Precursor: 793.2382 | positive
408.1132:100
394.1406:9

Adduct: [2M+Na]+
Formula: C20H17F2N3O3
Instrument: Bruker timsTOF Pro 2
Collision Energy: 40 eV
Ccs: 256.7
